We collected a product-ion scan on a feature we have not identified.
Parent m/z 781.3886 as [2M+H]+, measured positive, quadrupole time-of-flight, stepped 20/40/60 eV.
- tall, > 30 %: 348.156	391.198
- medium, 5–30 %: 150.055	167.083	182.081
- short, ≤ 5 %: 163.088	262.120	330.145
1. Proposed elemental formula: C19H26N4O5
2. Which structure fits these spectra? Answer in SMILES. Cc1nc(C2CC2)oc1C(=O)NCC1(O)CN(C(=O)C2CCC(=O)N(C)C2)C1
